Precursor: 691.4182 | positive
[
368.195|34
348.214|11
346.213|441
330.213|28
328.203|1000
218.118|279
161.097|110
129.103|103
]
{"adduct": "[2M+H]+", "formula": "C19H27N3O3", "name": "2-[(4-tert-butylphenyl)formamido]-N-(7-oxoazepan-4-yl)acetamide", "smiles": "CC(C)(C)c1ccc(C(=O)NCC(=O)NC2CCNC(=O)CC2)cc1", "instrument": "Bruker timsTOF Pro 2", "collision_energy": "40 eV", "ccs": "272.2"}
